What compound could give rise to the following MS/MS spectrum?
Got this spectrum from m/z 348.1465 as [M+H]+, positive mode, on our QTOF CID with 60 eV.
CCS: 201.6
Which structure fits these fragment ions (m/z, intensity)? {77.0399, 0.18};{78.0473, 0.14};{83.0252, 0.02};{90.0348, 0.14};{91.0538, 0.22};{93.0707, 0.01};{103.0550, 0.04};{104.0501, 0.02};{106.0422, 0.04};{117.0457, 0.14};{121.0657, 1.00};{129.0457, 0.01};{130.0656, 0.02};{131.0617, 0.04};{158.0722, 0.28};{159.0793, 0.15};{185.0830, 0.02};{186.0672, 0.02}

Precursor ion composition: C19H18N5O2+. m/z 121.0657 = C8H9O+. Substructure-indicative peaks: 121.0657 = methoxybenzyl; 91.0538 = benzyl/tropylium; 77.0399 = phenyl. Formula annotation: C19H17N5O2. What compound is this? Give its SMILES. COc1ccc(Cc2noc(-c3ccc(-c4nnc(C)[nH]4)cc3)n2)cc1. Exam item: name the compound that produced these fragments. 3-[(4-methoxyphenyl)methyl]-5-[4-(5-methyl-4H-1,2,4-triazol-3-yl)phenyl]-1,2,4-oxadiazole.
